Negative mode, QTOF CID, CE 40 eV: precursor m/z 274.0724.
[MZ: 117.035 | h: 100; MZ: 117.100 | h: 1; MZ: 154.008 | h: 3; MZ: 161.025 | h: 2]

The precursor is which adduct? [M-H]-. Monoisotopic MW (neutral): 275.0794. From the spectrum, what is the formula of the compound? C14H13NO5. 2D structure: O=C(O)C1COCCN1C(=O)c1coc2ccccc12.
